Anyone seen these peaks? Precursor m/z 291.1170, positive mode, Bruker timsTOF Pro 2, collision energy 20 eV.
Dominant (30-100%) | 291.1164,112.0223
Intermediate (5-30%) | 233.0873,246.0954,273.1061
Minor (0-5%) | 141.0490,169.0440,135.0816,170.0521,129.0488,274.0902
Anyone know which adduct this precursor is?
[M+H]+
Which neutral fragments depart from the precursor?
H2O (water) to 273.1061
Chemical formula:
C15H18N2O2S
Structure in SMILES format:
c1cc(OCC(=O)NCc2csc(C)n2)cc(C)c1C
